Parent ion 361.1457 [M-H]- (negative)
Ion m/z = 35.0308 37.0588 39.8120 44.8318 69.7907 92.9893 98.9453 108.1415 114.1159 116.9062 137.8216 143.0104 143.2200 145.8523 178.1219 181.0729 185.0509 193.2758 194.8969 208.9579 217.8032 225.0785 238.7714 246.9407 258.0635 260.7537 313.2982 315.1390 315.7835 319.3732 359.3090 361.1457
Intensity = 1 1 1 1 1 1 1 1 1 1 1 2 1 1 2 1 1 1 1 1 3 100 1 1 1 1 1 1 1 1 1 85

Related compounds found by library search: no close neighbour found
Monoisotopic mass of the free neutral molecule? 362.1543
Which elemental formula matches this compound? C21H19FN4O
Write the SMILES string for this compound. O=C(Nc1cccc(-c2nc(C3CC3)n[nH]2)c1)C1(c2cccc(F)c2)CC1
Which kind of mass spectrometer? Bruker timsTOF Pro 2
Energy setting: stepped 20/40/60 eV
Collision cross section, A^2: 203.7
